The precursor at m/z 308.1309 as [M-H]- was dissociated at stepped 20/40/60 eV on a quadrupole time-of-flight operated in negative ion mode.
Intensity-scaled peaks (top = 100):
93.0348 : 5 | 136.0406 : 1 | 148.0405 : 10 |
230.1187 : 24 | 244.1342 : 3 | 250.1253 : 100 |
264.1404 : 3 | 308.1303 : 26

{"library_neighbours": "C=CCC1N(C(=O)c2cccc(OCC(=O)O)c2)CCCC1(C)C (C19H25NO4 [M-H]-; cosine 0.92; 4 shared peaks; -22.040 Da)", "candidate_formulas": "C16H20FNO4 (+1.7 ppm), C10H24N5O2PS (-2.1 ppm), C12H19N7OS (+3.2 ppm), C6H19ClF3N9 (-7.2 ppm); 31 CHNOPSFCl formulas within 10 ppm", "formula": "C16H20FNO4", "fragments": "250.1253 C14H17FNO2-; 230.1187 C14H16NO2-; 148.0405 C8H6NO2-", "smiles": "O=C(O)COc1cccc(C(=O)NCC2CCCC(F)C2)c1"}
